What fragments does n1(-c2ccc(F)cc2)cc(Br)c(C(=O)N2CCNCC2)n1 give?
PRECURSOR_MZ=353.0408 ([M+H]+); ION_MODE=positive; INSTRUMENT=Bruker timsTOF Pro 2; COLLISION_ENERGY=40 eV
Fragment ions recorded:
peak|MZ|Rel. Int. [%]|annotation
1|159.0361|2|C9H4FN2+
2|160.0445|15|C9H5FN2+
3|265.9726|9|C10H6BrFN3+
4|266.9574|100|C10H5BrFN2O+
5|309.9970|3|
